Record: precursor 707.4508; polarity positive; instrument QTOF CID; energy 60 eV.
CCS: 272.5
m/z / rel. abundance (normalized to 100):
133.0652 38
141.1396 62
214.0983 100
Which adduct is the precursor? [2M+H]+. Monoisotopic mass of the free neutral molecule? 353.2216. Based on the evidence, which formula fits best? C20H27N5O. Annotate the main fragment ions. 214.0983 C12H12N3O+; 141.1396 C8H17N2+. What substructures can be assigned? tertiary amine, urea, benzene ring, piperazine, pyrrolidine, pyrazole. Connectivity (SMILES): Cc1nn(-c2ccccc2)c(C)c1NC(=O)N1CC2CCCN2CC1C.
